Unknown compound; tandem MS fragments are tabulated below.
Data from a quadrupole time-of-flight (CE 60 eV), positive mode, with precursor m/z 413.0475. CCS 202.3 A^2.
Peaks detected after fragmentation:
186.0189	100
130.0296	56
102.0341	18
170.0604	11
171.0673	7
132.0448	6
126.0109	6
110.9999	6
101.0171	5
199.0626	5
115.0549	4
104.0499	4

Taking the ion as [M+H]+, the neutral mass is 413.0475 - 1.0073 = 412.0402 Da.
Taking C19H13ClN4O3S from the 283 candidates at 10 ppm (+1.3 ppm error, RDBE 15).
Sub-formulas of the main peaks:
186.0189 C10H4NO3+, loss of C9H10ClN3S
132.0448 C8H6NO+, loss of C11H8ClN3O2S
130.0296 C8H4NO+, loss of C11H10ClN3O2S
126.0109 C6H5ClN+, loss of C13H9N3O3S
110.9999 C6H4Cl+, loss of C13H10N4O3S
104.0499 C7H6N+, loss of C12H8ClN3O3S
102.0341 C7H4N+, loss of C12H10ClN3O3S
101.0171 C3H5N2S+, loss of C16H9ClN2O3
Output: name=N-{2-[(3-chlorophenyl)carbamoyl]-1-benzofuran-3-yl}-4-methyl-1,2,3-thiadiazole-5-carboxamide; formula=C19H13ClN4O3S; smiles=Cc1nnsc1C(=O)Nc1c(C(=O)Nc2cccc(Cl)c2)oc2ccccc12
